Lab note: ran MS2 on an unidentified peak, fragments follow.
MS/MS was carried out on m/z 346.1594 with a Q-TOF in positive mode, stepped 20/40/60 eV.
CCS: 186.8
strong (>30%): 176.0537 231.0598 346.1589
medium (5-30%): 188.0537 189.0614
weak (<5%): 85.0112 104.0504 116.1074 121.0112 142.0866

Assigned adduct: [M+H]+. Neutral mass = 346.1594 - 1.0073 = 345.1521 Da.
Elemental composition C18H23N3O2S (+3.0 ppm, RDBE 9), picked from 58 formulas within 10 ppm.
Subformula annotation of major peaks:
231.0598 C12H11N2OS+, loss of C6H13NO
189.0614 C11H11NS+, loss of C7H13N2O2
188.0537 C11H10NS+, loss of C7H14N2O2
176.0537 C10H10NS+, loss of C8H14N2O2
142.0866 C7H12NO2+, loss of C11H12N2S
Bond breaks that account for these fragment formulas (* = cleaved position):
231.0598 *C(=O)NCc1sc(-c2ccccc2)nc1C
189.0614 *Cc1sc(-c2ccccc2)nc1C
188.0537 *Cc1sc(-c2ccccc2)nc1C
176.0537 *c1sc(-c2ccccc2)nc1C
Hence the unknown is Cc1nc(-c2ccccc2)sc1CNC(=O)N1CCCC(CO)C1, corresponding to C18H23N3O2S.
